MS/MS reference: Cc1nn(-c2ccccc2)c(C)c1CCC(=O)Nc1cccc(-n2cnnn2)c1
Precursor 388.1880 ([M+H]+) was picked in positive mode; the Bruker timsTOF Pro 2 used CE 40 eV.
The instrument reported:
high (> 30 %):
185.1082
mid (5–30 %):
144.0816
